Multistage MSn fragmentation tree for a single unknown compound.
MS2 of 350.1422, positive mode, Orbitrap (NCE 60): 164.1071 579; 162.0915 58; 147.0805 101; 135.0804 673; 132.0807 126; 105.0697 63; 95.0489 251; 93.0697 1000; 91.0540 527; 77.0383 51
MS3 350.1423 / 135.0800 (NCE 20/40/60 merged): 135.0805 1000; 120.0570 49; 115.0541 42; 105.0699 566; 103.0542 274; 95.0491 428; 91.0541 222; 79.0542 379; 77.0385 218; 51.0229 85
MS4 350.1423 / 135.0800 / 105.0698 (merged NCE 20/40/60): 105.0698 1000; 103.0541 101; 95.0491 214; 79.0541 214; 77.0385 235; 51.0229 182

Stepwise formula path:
C18H24NO4S+, minus C9H13NO3S gives C9H11O+, minus CH2O gives C8H9+
{"adduct": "[M+H]+", "formula": "C18H23NO4S", "smiles": "c12c(cccc1OC)CN(C(=O)C1CC13CCS(=O)(=O)CC3)CC2"}
